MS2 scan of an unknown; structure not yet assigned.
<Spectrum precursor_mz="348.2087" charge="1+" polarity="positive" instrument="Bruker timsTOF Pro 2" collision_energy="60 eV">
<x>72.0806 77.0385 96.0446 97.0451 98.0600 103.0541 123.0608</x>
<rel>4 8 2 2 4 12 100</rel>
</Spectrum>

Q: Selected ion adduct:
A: [M+H]+
Q: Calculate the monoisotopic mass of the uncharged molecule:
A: 347.2009
Q: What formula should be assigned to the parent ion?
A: C19H27FN3O2+
Q: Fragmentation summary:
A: 123.0608 C8H8F+; 103.0541 C8H7+; 98.0600 C5H8NO+; 77.0385 C6H5+; 72.0806 C4H10N+
Q: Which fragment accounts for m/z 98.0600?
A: C5H8NO+
Q: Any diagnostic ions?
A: 77.0385 = phenyl
Q: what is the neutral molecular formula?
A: C19H26FN3O2
Q: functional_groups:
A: lactam, urea, benzene ring, aryl fluoride
Q: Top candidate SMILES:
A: CCC(NC(=O)NCC1CC(=O)N(C2CC2)C1)c1ccc(C)c(F)c1
